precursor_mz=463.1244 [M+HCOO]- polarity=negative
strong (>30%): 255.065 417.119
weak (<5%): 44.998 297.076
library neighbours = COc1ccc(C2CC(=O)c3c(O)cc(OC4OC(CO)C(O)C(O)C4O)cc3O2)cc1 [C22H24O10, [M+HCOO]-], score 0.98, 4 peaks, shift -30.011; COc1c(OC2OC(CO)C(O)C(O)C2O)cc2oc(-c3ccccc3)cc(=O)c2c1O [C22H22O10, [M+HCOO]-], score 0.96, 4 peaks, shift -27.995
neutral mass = 418.1264
candidate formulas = C21H22O9 (-0.4 ppm), C19H22ClF3N2O3 (-2.2 ppm), C15H28Cl2N2O7 (-2.8 ppm); 112 CHNOPSFCl formulas within 5 ppm
formula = C21H22O9
neutral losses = CH2O2 (formic acid from the adduct) to 417.119
class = Flavonoids
np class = Shikimates and Phenylpropanoids > Flavonoids
smiles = O=C1CC(c2ccccc2)Oc2cc(OC3OC(CO)C(O)C(O)C3O)cc(O)c21
name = Pinocembrin-7-O-D-glucoside
reported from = Viscum articulatum, Viscum coloratum
instrument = Orbitrap ID-X
collision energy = NCE 15
